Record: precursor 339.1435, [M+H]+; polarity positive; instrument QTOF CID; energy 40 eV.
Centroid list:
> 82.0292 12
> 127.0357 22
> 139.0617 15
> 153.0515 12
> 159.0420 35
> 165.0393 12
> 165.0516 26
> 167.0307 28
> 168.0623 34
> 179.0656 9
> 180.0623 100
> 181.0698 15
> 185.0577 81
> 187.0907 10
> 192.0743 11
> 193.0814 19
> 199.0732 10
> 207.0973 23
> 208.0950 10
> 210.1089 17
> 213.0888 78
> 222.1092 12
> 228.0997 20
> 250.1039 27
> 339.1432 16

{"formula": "C16H17F3N4O", "smiles": "CC1CCN(C(=O)c2cnnn2C)C1c1ccc(C(F)(F)F)cc1"}
